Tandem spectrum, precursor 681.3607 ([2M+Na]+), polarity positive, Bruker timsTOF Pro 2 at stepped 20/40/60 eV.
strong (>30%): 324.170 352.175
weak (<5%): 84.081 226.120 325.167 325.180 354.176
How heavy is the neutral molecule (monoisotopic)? 329.1852
What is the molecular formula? C17H23N5O2
Which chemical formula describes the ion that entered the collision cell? C34H46N10NaO4+
Peak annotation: 352.175 C17H23N5NaO2+
IHD? 9
Q: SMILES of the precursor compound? C#CCCC1(CCC(=O)NC2(c3noc(CC)n3)CCCC2)N=N1
